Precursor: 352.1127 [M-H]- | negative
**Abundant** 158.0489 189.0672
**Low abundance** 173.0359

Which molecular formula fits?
C19H19N3O2S
RDBE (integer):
12
What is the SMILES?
COCc1cccc(C(=O)Nc2nnc(-c3ccc(C)cc3C)s2)c1
Instrument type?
Bruker timsTOF Pro 2
CE:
60 eV
Collision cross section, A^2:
196.7
